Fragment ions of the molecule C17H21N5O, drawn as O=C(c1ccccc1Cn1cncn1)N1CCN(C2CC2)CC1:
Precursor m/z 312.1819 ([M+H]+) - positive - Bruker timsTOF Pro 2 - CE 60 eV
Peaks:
[91.0547,1.00]; [132.0452,0.45]; [119.0496,0.32]; [159.0560,0.17];
[77.0393,0.11]; [104.0495,0.09]; [116.0501,0.08]; [146.0607,0.05];
[160.0766,0.05]; [186.0666,0.05]; [103.0546,0.04]; [115.0535,0.04];
[105.0334,0.03]; [131.0602,0.03]; [89.0389,0.02]; [104.0547,0.02]
Collision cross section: 175.5
